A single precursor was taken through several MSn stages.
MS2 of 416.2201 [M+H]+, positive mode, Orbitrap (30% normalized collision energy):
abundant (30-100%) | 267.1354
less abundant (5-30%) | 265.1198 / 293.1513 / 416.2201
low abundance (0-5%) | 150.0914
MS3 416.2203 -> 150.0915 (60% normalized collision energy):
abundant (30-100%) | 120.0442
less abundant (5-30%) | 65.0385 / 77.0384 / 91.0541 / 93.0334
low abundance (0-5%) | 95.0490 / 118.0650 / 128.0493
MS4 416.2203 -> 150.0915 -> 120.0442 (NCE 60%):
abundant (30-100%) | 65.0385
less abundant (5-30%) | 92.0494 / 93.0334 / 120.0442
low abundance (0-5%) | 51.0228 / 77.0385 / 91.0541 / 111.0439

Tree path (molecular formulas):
C23H26N7O+ -(C14H14N6)-> C9H12NO+ -(C2H6)-> C7H6NO+
Neutral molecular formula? C23H25N7O
Putative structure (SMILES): COc1ccccc1N1CCN(c2nc(Nc3ccccc3)c3cnn(C)c3n2)CC1
